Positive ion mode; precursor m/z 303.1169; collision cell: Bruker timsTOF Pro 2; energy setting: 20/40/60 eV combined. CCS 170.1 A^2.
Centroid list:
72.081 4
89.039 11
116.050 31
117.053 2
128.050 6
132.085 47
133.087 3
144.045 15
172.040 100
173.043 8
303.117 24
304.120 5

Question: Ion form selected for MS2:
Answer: [M+H]+
Question: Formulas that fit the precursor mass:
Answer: C9H18N8S2 (+0.1 ppm), C10H24Cl2N4S (-0.8 ppm), C16H18N2O2S (+2.4 ppm); 48 CHNOPSFCl formulas within 10 ppm
Question: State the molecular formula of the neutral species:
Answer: C16H18N2O2S
Question: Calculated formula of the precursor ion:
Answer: C16H19N2O2S+
Question: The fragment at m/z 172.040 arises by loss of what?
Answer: C6H13NS
Question: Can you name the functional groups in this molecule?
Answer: amide; thioether; benzene ring; pyridine
Question: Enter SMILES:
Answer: CC1(C)CN(C(=O)c2c[nH]c3ccccc3c2=O)CCS1
Question: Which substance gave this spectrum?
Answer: 3-(2,2-dimethylthiomorpholine-4-carbonyl)-1,4-dihydroquinolin-4-one
